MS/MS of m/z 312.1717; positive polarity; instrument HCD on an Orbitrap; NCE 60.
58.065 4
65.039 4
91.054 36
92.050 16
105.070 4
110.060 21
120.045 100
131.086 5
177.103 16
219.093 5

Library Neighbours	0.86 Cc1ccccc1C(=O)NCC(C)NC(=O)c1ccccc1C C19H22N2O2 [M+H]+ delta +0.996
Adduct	[M+H]+
Formula	C18H21N3O2
Fragments	177.103 C10H13N2O+, 120.045 C7H6NO+, 91.054 C7H7+
Groups	amide; benzene ring; pyridine
Name	6-Methyl-N-(3-phenylacetylamino-propyl)-nicotinamide
Smiles	Cc1ccc(C(=O)NCCCNC(=O)Cc2ccccc2)cn1
